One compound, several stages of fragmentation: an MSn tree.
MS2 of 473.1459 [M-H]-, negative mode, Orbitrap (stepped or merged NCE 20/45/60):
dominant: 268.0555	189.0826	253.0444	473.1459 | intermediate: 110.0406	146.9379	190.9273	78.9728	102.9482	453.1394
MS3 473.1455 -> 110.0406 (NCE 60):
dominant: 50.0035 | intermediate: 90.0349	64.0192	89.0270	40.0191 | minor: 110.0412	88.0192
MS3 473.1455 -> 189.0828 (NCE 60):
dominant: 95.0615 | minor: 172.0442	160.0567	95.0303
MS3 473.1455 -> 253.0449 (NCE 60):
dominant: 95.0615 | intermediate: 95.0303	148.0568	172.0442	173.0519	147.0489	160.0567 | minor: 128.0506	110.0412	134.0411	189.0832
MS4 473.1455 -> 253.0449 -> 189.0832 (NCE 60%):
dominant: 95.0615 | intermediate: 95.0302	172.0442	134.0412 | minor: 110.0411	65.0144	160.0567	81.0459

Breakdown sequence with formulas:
C23H23F2N4O3S- -(C17H18FN3O3S)-> C6H5FN-
C23H23F2N4O3S- -(C12H13FN2O)-> C11H10FN2O2S- -(O2S)-> C11H10FN2-
1. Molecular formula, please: C23H24F2N4O3S
2. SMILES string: Cc1nn(-c2ccc(F)cc2)c(C)c1S(=O)(=O)N1CCC(C(=O)Nc2ccccc2F)CC1
